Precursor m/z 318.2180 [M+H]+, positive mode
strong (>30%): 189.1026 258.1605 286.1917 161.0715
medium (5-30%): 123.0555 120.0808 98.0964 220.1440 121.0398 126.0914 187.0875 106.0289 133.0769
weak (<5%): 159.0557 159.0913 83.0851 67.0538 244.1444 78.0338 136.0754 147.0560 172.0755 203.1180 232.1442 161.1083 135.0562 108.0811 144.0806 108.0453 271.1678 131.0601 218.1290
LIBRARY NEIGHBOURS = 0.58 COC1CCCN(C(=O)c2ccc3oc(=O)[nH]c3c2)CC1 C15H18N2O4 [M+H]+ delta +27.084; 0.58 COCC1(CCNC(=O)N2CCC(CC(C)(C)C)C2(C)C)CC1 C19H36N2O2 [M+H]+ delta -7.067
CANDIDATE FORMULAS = C18H27N3O2 (+1.2 ppm), C8H25F2N9O2 (+2.5 ppm), C17H32ClNO2 (-4.5 ppm), C13H27F4N3O (+5.4 ppm); 12 CHNOPSFCl formulas within 10 ppm
FORMULA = C18H27N3O2
SMILES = c1cc(NCC2(OC)CCC2)ncc1C(=O)N1CCC(C)CC1
INSTRUMENT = Bruker timsTOF Pro 2
COLLISION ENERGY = 40 eV
CCS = 185.6
